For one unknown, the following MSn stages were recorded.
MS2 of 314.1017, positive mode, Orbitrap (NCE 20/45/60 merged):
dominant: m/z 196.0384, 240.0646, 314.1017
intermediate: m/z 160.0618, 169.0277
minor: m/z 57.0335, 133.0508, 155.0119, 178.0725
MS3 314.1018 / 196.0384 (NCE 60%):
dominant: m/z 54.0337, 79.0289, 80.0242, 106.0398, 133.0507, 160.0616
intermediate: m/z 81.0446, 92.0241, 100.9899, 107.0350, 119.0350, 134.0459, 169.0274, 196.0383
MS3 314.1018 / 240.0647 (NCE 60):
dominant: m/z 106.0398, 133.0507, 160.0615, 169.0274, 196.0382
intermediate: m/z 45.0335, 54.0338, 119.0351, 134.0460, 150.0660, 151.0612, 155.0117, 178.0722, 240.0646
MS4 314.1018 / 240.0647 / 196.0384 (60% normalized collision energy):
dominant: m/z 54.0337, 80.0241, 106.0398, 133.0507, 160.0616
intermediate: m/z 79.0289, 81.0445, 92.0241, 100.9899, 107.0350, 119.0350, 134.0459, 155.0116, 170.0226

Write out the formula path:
C12H17ClN5O3+, minus C5H10O3 gives C7H7ClN5+
C12H17ClN5O3+, minus C3H6O2 gives C9H11ClN5O+, minus C2H4O gives C7H7ClN5+
{"adduct": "[M+H]+", "formula": "C12H16ClN5O3", "smiles": "c1(N2CCOCC2)nc2c(Cl)ncn(CC(O)CO)c-2n1"}
